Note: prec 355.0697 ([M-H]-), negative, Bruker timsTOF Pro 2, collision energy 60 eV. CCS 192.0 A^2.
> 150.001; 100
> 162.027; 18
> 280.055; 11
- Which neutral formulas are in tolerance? C17H16N4OS2 (+1.2 ppm), C22H10F2N2O (+2.4 ppm), C21H12N2O4 (-7.7 ppm); 132 CHNOPSFCl formulas within 10 ppm
- Which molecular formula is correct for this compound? C17H16N4OS2
- Label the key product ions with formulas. 150.001 C7H4NOS-
- Candidate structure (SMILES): CN(C)c1cccc(C(=O)Nc2ccc(Sc3nncs3)cc2)c1
